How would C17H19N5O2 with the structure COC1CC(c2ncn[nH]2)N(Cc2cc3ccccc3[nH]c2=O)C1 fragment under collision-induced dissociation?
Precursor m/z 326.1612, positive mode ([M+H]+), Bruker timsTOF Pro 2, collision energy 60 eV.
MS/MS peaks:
m/z|height|label
158.060|27|C10H8NO+
156.045|3|C10H6NO+
132.045|3|
130.066|100|C9H8N+
128.050|10|C9H6N+
115.055|12|
103.055|20|
77.039|5|C6H5+
CCS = 175.4
